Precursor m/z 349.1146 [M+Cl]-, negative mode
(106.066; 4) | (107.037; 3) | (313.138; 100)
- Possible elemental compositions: C18H22N2OS (-0.3 ppm), C17H24ClFO2 (+1.0 ppm), C10H26N4O3S2 (+1.8 ppm); 18 CHNOPSFCl formulas within 5 ppm
- What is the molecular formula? C18H22N2OS
- Main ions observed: 313.138 C18H21N2OS-; 106.066 C7H8N-
- Which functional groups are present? aniline nitrogen, benzene ring
- Compound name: 1-(4-butoxyphenyl)-3-(4-methylphenyl)thiourea
- Tentative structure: CCCCOc1ccc(NC(=S)Nc2ccc(C)cc2)cc1
- Instrument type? Orbitrap ID-X
- Which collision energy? NCE 15/20/60 merged
